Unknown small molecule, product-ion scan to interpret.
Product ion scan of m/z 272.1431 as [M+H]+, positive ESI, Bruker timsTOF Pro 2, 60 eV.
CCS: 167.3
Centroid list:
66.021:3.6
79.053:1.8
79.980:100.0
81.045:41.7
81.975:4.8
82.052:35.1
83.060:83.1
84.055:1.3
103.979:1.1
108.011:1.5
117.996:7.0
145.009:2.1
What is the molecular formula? C12H21N3O2S
Which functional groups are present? sulfonamide; pyrazole
Best-matching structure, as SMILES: CCN(C1CCCCC1)S(=O)(=O)c1cnn(C)c1
Any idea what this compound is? N-cyclohexyl-N-ethyl-1-methyl-1H-pyrazole-4-sulfonamide
